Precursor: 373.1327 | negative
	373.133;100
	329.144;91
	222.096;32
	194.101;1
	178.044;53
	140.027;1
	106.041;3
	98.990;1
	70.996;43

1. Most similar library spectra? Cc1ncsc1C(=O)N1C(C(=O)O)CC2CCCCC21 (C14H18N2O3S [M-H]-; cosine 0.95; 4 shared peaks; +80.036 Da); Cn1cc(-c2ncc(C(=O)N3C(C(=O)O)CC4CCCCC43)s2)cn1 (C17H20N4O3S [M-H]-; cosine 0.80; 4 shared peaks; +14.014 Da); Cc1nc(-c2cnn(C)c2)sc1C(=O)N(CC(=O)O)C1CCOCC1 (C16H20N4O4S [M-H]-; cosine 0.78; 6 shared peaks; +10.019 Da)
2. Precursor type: [M-H]-
3. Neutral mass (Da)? 374.1413
4. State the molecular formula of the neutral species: C18H22N4O3S
5. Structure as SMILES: Cc1nc(-c2cnn(C)c2)sc1C(=O)N1C(C(=O)O)CC2CCCCC21
6. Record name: 1-[4-methyl-2-(1-methyl-1H-pyrazol-4-yl)-1,3-thiazole-5-carbonyl]-octahydro-1H-indole-2-carboxylic acid
7. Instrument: Bruker timsTOF Pro 2
8. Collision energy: stepped 20/40/60 eV
9. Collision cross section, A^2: 199.4
